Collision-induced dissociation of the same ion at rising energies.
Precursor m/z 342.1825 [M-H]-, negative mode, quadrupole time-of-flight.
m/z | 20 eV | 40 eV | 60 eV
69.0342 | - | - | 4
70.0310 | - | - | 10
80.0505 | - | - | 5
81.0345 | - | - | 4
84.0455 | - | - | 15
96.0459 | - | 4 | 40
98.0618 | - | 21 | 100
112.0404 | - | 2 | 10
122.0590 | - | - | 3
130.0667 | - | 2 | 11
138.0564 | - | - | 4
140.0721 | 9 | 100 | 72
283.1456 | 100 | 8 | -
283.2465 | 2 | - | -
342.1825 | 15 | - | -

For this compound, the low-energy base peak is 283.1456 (C17H19N2O2-) and the high-energy base peak is 98.0618 (C5H8NO-).
What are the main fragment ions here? 283.1456 C17H19N2O2-, 140.0721 C7H10NO2-, 130.0667 C9H8N-, 98.0618 C5H8NO-, 96.0459 C5H6NO-, 84.0455 C4H6NO-, 70.0310 C3H4NO-. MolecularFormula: C19H25N3O3. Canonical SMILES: Cc1cccc2c(CCC(=O)N3CCCC(O)(CC(N)=O)C3)c[nH]c12.
